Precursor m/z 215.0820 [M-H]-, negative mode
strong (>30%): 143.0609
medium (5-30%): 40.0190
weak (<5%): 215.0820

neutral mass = 216.0899
candidate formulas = C7H13ClN6 (+1.2 ppm), C12H12N2O2 (-2.8 ppm), C7H12F4N2O (+3.2 ppm); 4 CHNOPSFCl formulas within 5 ppm
formula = C12H12N2O2
fragments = 143.0609 C9H7N2-
smiles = CC(C(=O)O)n1ccnc1-c1ccccc1
instrument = Orbitrap ID-X, MSn scans merged into one pseudo-MS2
collision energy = merged NCE 20/30/40/60
